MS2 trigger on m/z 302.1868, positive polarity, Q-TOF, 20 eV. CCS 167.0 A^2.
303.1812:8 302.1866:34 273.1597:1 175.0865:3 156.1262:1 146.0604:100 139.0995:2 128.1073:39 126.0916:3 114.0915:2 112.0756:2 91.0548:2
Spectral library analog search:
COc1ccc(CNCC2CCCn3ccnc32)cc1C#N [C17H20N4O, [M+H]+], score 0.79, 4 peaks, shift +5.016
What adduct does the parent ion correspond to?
[M+H]+
What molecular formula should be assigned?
C17H23N3O2
Which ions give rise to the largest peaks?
175.0865 C10H11N2O+; 146.0604 C9H8NO+; 128.1073 C7H14NO+; 126.0916 C7H12NO+
Which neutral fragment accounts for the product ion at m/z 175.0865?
C7H13NO
Can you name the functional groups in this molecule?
methoxy, secondary amine, tertiary amine, nitrile, benzene ring, morpholine
Which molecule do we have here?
5-({[(4-cyclopropylmorpholin-2-yl)methyl]amino}methyl)-2-methoxybenzonitrile
Translate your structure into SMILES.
COc1ccc(CNCC2CN(C3CC3)CCO2)cc1C#N
